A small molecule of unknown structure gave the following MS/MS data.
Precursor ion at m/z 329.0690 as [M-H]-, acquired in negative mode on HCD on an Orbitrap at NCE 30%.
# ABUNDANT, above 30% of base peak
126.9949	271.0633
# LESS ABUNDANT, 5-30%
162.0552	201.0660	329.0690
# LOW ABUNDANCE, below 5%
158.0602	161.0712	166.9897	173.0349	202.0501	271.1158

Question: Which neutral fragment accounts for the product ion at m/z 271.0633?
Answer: C2H2O2
Question: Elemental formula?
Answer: C17H15ClN2O3
Question: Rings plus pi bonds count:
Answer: 11
Question: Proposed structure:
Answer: O=C(COc1ccc(Cl)cc1)Nc1ccc2c(c1)CCC(=O)N2
